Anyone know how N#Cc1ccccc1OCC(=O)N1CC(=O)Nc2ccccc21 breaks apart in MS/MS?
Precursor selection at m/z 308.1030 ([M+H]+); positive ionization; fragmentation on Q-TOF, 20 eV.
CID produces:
# Mass,Int.
119.061,9
132.045,59
133.077,37
147.056,18
149.071,13
161.072,100
175.051,8
190.074,25
251.081,6
262.098,14
280.108,78
308.103,47
